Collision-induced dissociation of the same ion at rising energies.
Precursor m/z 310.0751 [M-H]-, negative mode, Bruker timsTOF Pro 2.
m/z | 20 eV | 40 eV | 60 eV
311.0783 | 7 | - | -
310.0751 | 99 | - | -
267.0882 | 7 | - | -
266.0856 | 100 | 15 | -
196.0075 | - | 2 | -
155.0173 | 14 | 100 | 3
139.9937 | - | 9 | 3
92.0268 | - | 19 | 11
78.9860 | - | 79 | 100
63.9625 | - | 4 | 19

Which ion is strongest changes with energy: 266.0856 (C13H16NO3S-) at the low end, 78.9860 (CH3O2S-) at the high end.
1. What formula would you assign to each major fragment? 266.0856 C13H16NO3S-; 155.0173 C7H7O2S-; 92.0268 C6H4O-; 78.9860 CH3O2S-; 63.9625 O2S-
2. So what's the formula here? C14H17NO5S
3. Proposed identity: 1-(3-methanesulfonylbenzoyl)piperidine-3-carboxylic acid
4. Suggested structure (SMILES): c1cc(C(=O)N2CCCC(C(=O)O)C2)cc(S(C)(=O)=O)c1
